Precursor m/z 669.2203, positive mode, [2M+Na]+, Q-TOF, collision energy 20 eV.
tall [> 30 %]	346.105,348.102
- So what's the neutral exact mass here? 323.1149
- What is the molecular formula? C14H18ClN5O2
